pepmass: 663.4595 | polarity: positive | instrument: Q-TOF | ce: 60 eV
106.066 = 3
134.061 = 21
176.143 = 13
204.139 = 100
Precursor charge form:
[2M+H]+
So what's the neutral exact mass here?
331.2260
Formula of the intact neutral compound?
C19H29N3O2
Determine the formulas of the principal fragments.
204.139 C13H18NO+; 176.143 C12H18N+; 134.061 C8H8NO+
Groups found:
amide, lactam, aniline nitrogen, benzene ring
Structure, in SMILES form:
Cc1c(NC(C)C(C)C)cccc1C(=O)NC1CCC(=O)N(C)C1
